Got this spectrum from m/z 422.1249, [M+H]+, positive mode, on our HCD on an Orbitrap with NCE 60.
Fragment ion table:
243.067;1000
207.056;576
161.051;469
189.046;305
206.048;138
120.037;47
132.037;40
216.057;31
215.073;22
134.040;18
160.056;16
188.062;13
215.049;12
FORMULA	C21H16FN5O4
SMILES	O=C(Cn1ncn2nc(-c3ccc(F)cc3)cc2c1=O)Nc1ccc2c(c1)OCCO2
